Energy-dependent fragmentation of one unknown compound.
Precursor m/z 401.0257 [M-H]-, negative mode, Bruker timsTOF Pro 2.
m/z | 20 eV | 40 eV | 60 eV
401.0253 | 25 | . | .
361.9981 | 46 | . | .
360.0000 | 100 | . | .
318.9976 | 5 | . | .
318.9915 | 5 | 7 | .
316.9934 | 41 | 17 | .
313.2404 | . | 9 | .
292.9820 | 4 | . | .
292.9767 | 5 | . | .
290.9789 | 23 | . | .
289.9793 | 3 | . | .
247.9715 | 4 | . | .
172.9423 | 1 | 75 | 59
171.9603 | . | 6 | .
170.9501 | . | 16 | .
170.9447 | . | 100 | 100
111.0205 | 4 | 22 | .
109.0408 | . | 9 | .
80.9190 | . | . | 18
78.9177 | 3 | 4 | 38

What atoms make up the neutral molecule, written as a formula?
C17H15BrN4O3
Top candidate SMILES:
Cc1noc(C(C)NC(=O)c2ccc(Oc3ccc(Br)cc3)nc2)n1
